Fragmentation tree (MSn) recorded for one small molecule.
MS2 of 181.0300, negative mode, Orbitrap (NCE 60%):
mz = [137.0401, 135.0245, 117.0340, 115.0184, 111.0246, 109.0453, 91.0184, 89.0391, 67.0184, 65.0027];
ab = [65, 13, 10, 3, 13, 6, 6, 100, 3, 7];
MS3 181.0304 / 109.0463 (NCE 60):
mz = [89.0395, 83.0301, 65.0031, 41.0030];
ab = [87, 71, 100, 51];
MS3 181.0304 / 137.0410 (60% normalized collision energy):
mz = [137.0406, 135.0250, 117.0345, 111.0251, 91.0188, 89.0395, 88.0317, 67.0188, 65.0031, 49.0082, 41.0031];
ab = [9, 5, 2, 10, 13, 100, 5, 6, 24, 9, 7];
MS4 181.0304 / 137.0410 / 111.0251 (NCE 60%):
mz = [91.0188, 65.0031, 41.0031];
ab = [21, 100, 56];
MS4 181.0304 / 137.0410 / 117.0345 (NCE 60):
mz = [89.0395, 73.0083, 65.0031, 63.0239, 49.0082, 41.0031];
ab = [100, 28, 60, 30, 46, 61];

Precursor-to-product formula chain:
C9H6FO3-, minus C2O3 gives C7H6F-
C9H6FO3-, minus CO2 gives C8H6FO-, minus C2H2 gives C6H4FO-
C9H6FO3-, minus CO2 gives C8H6FO-, minus FH gives C8H5O-
Which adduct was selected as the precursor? [M-H]-. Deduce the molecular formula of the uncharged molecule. C9H7FO3. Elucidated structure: O=C(O)C1Cc2cccc(F)c2O1.
